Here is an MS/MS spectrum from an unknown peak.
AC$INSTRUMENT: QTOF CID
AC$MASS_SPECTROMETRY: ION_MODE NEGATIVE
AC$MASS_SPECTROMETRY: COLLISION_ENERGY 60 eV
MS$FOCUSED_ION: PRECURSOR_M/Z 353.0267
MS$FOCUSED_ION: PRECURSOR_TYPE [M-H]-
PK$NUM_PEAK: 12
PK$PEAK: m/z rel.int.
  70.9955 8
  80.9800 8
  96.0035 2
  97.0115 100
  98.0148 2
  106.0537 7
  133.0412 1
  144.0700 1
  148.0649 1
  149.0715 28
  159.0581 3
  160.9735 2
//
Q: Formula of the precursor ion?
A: C14H13N2O5S2-
Q: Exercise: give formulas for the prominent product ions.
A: 149.0715 C8H9N2O-; 106.0537 C6H6N2-; 97.0115 C5H5S-; 80.9800 C4HS-
Q: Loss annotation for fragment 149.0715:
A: C6H4O4S2
Q: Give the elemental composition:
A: C14H14N2O5S2
Q: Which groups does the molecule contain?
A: carboxylic acid, amide, aniline nitrogen, sulfonamide, benzene ring, thiophene
Q: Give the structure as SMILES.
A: CC(=O)Nc1ccc(NS(=O)(=O)c2cc(C)c(C(=O)O)s2)cc1
